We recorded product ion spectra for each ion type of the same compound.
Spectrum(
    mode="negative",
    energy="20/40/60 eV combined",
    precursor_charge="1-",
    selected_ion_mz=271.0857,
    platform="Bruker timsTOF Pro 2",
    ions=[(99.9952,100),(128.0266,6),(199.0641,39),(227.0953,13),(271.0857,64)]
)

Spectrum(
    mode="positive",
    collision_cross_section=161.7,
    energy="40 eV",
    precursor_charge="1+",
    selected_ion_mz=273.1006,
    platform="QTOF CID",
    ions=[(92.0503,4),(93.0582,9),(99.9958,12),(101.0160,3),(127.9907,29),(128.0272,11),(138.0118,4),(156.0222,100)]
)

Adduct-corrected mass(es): 272.0930 from 271.0857 as [M-H]-, 272.0933 from 273.1006 as [M+H]+.
formula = C12H17ClN2O3
fragments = from the [M-H]- precursor, 227.0953 C11H16ClN2O-, 199.0641 C9H12ClN2O-, 128.0266 C6H7ClN-, 99.9952 C4H3ClN-
smiles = c1(C(=O)NC(C(=O)O)C(C)C)cc(Cl)cn1CC
